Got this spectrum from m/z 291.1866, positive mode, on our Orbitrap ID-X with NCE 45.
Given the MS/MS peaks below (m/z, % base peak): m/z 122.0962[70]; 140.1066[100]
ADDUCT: [M+H]+
FORMULA: C17H23FN2O
SMILES: O=C(CCC1CCNCC1)NC1CC1c1cccc(F)c1
